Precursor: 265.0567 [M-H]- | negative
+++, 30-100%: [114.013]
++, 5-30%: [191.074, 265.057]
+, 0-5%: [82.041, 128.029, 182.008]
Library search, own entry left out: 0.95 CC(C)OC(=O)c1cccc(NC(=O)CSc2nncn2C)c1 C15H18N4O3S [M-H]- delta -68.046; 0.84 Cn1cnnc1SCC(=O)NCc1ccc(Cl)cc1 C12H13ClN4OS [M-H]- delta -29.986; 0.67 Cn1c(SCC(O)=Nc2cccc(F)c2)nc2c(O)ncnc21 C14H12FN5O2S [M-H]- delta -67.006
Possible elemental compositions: C11H11FN4OS (+0.8 ppm), C10H13ClF2N2O2 (+2.3 ppm), C5H14Cl2F2N6 (+5.5 ppm), C11H8F2N4O2 (+9.2 ppm); 31 CHNOPSFCl formulas within 10 ppm
Empirical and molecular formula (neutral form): C11H11FN4OS
Assigned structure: Cn1cnnc1SCC(=O)Nc1ccc(F)cc1
Instrument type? Bruker timsTOF Pro 2
Collision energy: 20 eV
CCS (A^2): 156.5
